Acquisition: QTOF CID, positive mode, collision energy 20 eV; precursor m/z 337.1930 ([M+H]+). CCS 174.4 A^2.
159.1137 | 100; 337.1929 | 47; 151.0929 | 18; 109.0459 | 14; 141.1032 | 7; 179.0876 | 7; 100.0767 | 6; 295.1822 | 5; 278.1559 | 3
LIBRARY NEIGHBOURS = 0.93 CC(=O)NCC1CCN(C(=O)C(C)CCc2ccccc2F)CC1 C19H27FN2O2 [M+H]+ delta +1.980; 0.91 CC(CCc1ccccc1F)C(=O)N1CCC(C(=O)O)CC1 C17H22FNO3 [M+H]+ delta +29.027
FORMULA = C18H25FN2O3
PRECURSOR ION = C18H26FN2O3+
FRAGMENTS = 295.1822 C16H24FN2O2+, 179.0876 C11H12FO+, 159.1137 C7H15N2O2+, 151.0929 C10H12F+, 141.1032 C7H13N2O+, 109.0459 C7H6F+, 100.0767 C5H10NO+
NEUTRAL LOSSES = C2H2O (ketene) to 295.1822
DIAGNOSTIC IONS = 109.0459 = fluorobenzyl, 100.0767 = methylene-morpholinium
SMILES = CC(=O)NCC1CN(C(=O)C(C)CCc2ccccc2F)CCO1
